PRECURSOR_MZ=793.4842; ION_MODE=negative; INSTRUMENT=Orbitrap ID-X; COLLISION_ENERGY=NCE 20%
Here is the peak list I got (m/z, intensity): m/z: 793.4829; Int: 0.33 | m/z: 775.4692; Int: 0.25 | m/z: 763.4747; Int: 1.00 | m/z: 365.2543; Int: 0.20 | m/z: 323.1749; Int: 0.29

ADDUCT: [M-H]-
FORMULA: C43H66N6O8
SMILES: C(=O)(NC(CC(C)C)C(=O)NC(CCCCN(CC)CC)C(=O)NC(CO)C(=O)OC)C(C)NC(=O)C(Cc1ccccc1)NC(=O)c1ccc(C(C)(C)C)cc1
